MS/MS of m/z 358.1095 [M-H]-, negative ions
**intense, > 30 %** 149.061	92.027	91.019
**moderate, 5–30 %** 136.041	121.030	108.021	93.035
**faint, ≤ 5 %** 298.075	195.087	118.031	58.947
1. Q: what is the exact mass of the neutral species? 359.1169
2. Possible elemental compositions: C19H18FNO5 (-0.3 ppm), C20H22FNS2 (-2.8 ppm), C14H21F4NO3S (-2.9 ppm), C20H19F2NOS (+3.4 ppm); 90 CHNOPSFCl formulas within 10 ppm
3. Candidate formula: C19H18FNO5
4. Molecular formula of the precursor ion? C19H17FNO5-
5. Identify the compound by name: 3-[(3,4-dihydro-2H-1,5-benzodioxepin-6-yl)formamido]-2-(4-fluorophenyl)propanoic acid
6. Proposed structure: c1(C(CNC(=O)c2cccc3c2OCCCO3)C(=O)O)ccc(F)cc1
7. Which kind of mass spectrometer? Bruker timsTOF Pro 2
8. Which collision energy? 60 eV
9. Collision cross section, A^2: 184.4
